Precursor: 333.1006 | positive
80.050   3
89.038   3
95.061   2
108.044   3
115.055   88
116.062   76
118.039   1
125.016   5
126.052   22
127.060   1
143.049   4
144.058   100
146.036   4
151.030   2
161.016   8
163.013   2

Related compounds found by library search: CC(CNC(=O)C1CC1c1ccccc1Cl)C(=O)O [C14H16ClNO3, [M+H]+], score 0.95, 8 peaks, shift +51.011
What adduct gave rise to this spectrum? [M+H]+
Possible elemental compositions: C16H9FN8 (-0.3 ppm), C17H17ClN2O3 (+1.7 ppm), C12H17ClF4N2O2 (+5.6 ppm), C9H22Cl2N6OS (-5.9 ppm), C18H12N4O3 (+7.2 ppm); 83 CHNOPSFCl formulas within 10 ppm
Write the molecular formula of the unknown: C17H17ClN2O3
Assign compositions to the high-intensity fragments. 161.016 C10H6Cl+, 143.049 C10H7O+, 125.016 C7H6Cl+, 116.062 C9H8+, 115.055 C9H7+, 80.050 C5H6N+
2D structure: O=C(C1CC1c1cccc(Cl)c1)N1CC(c2cc(CO)on2)C1
Instrument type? Bruker timsTOF Pro 2
CE: 60 eV
Collision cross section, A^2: 183.3
